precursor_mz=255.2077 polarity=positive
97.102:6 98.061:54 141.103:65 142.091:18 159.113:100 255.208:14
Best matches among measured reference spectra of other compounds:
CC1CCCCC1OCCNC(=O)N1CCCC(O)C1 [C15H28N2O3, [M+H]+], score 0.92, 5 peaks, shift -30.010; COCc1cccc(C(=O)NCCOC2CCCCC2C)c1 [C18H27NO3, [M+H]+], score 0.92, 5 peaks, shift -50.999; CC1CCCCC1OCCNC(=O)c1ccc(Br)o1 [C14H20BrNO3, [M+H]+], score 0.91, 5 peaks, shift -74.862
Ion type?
[M+H]+
Exact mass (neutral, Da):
254.1994
Candidate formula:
C14H26N2O2
Key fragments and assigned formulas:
159.113 C7H15N2O2+; 141.103 C7H13N2O+; 98.061 C5H8NO+
Groups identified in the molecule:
urea, pyrrolidine
Can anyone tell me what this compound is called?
N-{2-[(2-methylcyclohexyl)oxy]ethyl}pyrrolidine-1-carboxamide
SMILES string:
N1(C(=O)NCCOC2CCCCC2C)CCCC1
Instrument:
Bruker timsTOF Pro 2
CE:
20/40/60 eV combined
Collision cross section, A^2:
162.4
